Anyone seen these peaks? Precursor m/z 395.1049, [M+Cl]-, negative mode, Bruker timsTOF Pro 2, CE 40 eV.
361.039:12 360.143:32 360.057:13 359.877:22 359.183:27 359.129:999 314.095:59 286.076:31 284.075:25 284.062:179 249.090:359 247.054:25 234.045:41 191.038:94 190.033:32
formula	C18H21ClN4O2
groups	amide, tertiary amine, benzene ring, morpholine, pyrrolidine, imidazole, aryl chloride
smiles	Cc1[nH]c(-c2cccc(Cl)c2)nc1C(=O)N1CC2OCCN(C)C2C1
name	4-[(4aS,7aR)-4-methyl-octahydropyrrolo[3,4-b][1,4]oxazine-6-carbonyl]-2-(3-chlorophenyl)-5-methyl-1H-imidazole
